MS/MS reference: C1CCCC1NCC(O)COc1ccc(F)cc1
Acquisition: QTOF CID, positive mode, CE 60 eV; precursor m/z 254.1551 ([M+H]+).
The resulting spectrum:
peak_mz | Abundance | assignment
74.0160 | 0.12 | 
75.0239 | 0.26 | 
77.0394 | 0.25 | 
95.0300 | 1.00 | C6H4F+
97.0453 | 0.14 | C6H6F+
103.0549 | 0.13 | 
109.0463 | 0.02 | C7H6F+
125.0408 | 0.03 | C7H6FO+
133.0454 | 0.02 | C9H6F+
CCS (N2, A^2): 160.9
